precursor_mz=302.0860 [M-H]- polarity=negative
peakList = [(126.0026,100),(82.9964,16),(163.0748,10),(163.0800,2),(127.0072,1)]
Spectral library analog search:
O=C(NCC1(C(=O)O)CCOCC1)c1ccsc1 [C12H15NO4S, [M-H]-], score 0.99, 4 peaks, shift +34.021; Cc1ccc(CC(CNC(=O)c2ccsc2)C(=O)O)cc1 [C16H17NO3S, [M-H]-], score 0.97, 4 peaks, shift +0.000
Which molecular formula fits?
C16H17NO3S
Canonical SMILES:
Cc1ccccc1CC(CNC(=O)c1ccsc1)C(=O)O
Instrument:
Bruker timsTOF Pro 2
Collision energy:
40 eV
Collision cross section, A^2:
175.4
